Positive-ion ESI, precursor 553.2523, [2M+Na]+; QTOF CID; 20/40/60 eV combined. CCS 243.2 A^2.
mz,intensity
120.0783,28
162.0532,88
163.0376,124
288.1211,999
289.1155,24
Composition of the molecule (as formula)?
C14H19NO4
What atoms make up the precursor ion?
C28H38N2NaO8+
Fragmentation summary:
288.1211 C14H19NNaO4+; 163.0376 C7H8NaO3+; 162.0532 C7H9NNaO2+
Q: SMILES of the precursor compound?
CCc1ccc(C(=O)NC2(C(=O)O)CCCCC2)o1
What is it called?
1-(5-ethylfuran-2-amido)cyclohexane-1-carboxylic acid
